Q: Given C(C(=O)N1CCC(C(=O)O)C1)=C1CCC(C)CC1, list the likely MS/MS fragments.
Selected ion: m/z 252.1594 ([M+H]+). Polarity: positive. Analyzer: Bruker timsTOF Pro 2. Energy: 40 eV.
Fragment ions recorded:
[65.039, 10] = C5H5+
[67.055, 76] = C5H7+
[69.033, 2] = C4H5O+
[70.066, 10] = C4H8N+
[77.039, 19] = C6H5+
[79.055, 13] = C6H7+
[81.034, 17] = C5H5O+
[81.070, 48] = C6H9+
[91.055, 33] = C7H7+
[93.070, 100] = C7H9+
[95.049, 4] = C6H7O+
[95.086, 46] = C7H11+
[98.061, 18] = C5H8NO+
[107.086, 7] = C8H11+
[109.101, 95] = C8H13+
[116.071, 8] = C5H10NO2+
[117.069, 3] = C9H9+
[119.086, 15] = C9H11+
[137.097, 96] = C9H13O+
Collision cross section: 160.8
